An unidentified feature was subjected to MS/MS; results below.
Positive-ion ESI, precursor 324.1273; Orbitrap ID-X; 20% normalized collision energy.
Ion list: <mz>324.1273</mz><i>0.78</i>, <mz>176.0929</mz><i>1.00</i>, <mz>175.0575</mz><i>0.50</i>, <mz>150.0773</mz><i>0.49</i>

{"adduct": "[M+H]+", "neutral_mass": "323.1205", "fragments": "176.0929 C8H10N5+, 175.0575 C11H11S+, 150.0773 C6H8N5+", "formula": "C17H17N5S", "smiles": "CC(Cc1csc2ccccc12)Nc1ncnc2c1ncn2C"}
